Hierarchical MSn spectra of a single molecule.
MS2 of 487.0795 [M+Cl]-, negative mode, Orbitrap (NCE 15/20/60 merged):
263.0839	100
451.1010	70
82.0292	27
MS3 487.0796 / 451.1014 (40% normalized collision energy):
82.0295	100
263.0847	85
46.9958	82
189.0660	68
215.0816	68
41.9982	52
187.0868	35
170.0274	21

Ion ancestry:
C20H25Cl2N4O2S2-, minus ClH gives C20H24ClN4O2S2-
FORMULA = C20H25ClN4O2S2
SMILES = c1nc(SCCC)nc(C(=O)NC(CCSC)C(=O)Nc2ccc(C)cc2)c1Cl
